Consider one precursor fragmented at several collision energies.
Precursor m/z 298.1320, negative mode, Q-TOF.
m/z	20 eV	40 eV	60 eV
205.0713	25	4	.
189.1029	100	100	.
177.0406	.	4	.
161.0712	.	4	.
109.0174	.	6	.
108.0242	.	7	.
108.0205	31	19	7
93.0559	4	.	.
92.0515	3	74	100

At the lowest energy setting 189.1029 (C11H13N2O-) is the base peak; at the highest, 92.0515 (C6H6N-) is.
Q: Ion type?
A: [M-H]-
Q: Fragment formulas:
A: 205.0713 C9H9N4O2-, 189.1029 C11H13N2O-, 108.0205 C4H2N3O-, 92.0515 C6H6N-
Q: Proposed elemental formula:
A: C15H17N5O2
Q: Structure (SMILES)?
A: c1ccccc1NC(=O)C1CCCN1C(=O)Nc1cn[nH]c1
